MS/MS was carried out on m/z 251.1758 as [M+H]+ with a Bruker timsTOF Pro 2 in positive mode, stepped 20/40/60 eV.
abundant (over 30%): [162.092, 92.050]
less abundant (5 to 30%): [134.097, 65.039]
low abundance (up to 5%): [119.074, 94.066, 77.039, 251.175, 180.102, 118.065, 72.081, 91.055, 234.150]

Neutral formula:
C14H22N2O2
Predicted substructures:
amide, alcohol, aniline nitrogen, benzene ring
Compound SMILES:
CCC(CO)NC(=O)c1cccc(NC(C)C)c1
